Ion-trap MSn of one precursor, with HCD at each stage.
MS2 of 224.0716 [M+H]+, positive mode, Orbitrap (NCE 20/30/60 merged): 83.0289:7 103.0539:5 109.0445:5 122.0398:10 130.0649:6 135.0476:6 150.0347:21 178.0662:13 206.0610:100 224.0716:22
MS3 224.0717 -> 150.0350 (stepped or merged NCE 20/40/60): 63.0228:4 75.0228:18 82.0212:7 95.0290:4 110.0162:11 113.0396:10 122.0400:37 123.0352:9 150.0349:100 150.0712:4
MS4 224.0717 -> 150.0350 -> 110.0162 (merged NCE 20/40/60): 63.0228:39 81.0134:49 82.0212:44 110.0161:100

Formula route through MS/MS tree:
C11H11FNO3+ -(C3H6O2)-> C8H5FNO+ -(C2H2N)-> C6H3FO+
Question: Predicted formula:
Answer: C11H10FNO3
Question: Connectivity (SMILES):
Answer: O=C(O)c1cc(N2CCCC2=O)ccc1F
